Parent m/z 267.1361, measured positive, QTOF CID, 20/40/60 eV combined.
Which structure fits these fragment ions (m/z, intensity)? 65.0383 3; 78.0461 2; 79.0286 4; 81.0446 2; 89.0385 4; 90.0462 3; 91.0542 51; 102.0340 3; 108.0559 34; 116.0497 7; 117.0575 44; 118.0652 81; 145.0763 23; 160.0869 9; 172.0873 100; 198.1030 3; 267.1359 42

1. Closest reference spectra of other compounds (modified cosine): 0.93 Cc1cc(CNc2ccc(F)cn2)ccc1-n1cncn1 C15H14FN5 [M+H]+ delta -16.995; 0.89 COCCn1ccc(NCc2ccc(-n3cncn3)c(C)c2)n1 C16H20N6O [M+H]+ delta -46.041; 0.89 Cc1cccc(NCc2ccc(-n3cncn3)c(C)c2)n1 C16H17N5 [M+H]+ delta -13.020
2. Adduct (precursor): [M+H]+
3. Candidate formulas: C11H23O5P (+1.9 ppm), C14H14N6 (+3.1 ppm), C8H16F2N6O2 (-5.5 ppm), C11H20F2N2OS (+9.0 ppm); 18 CHNOPSFCl formulas within 10 ppm
4. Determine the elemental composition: C14H14N6
5. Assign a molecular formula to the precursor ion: C14H15N6+
6. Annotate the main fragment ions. 172.0873 C10H10N3+, 118.0652 C8H8N+, 117.0575 C8H7N+, 108.0559 C5H6N3+, 91.0542 C7H7+
7. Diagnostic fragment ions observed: 91.0542 = benzyl/tropylium
8. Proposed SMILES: Cc1cc(CNc2ncccn2)ccc1-n1cncn1
